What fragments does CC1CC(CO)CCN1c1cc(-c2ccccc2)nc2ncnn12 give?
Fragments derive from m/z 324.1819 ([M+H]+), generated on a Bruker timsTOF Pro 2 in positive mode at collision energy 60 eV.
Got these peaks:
77.0403:4[C6H5+] 101.0397:5 103.0426:12 104.0503:6 116.0503:5 128.0506:94 143.0613:6 170.0724:22 171.0679:100[C9H7N4+] 195.0674:11[C11H7N4+] 212.0941:44[C11H10N5+] 224.0939:25[C12H10N5+]
Collision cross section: 181.1
